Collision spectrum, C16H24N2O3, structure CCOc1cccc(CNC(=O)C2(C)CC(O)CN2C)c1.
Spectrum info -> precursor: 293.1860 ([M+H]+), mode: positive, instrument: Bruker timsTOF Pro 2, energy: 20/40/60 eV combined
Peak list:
80.050/0.044 C5H6N+; 81.058/0.061 C5H7N+; 96.082/0.546 C6H10N+; 114.092/1.000 C6H12NO+; 293.187/0.213 C16H25N2O3+.
